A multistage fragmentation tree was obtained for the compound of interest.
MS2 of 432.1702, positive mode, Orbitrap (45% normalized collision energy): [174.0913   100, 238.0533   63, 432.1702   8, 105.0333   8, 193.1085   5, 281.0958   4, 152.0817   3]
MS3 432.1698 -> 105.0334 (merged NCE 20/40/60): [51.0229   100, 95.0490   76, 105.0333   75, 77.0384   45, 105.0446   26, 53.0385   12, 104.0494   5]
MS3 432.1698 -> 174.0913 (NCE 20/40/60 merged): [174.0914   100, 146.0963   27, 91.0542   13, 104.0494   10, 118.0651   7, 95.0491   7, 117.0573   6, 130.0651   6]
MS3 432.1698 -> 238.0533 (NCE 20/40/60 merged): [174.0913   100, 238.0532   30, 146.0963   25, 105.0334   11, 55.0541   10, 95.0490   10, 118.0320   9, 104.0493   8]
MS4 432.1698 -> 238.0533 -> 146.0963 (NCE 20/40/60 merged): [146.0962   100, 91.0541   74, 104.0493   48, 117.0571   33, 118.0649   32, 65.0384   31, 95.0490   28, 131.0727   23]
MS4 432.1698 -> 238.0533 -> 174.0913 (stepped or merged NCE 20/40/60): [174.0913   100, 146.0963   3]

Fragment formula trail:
C20H26N5O4S+ -(C13H21N5O3S)-> C7H5O+
C20H26N5O4S+ -(C9H14N4O3S)-> C11H12NO+
C20H26N5O4S+ -(C9H14N4O)-> C11H12NO3S+ -(CO3S)-> C10H12N+
C20H26N5O4S+ -(C9H14N4O)-> C11H12NO3S+ -(O2S)-> C11H12NO+
Adduct: [M+H]+
Formula: C20H25N5O4S
Smiles: COc1ccc(N2CCN(C(=O)c3ccc(S(=O)(=O)N4CCCC4)cc3)CC2)nn1
